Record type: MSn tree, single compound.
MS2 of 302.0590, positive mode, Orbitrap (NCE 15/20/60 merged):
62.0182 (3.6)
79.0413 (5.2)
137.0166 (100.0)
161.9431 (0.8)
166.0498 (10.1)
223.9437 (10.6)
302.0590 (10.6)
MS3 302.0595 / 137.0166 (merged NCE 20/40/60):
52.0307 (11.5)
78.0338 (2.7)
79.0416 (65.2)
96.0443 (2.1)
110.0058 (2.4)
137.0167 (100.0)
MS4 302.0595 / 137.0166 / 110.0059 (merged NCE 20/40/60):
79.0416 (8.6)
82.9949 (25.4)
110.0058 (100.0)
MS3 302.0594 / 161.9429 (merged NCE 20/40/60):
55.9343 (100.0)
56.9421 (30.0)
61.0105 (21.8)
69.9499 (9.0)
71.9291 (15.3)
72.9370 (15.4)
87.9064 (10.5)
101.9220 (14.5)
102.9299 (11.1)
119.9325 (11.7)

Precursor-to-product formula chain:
C14H12N3O3S+, minus C8H7NO3 gives C6H5N2S+, minus CHN gives C5H4NS+
adduct: [M+H]+
formula: C14H11N3O3S
smiles: O=C(NC(=S)Nc1cccnc1)c1ccc2c(c1)OCO2
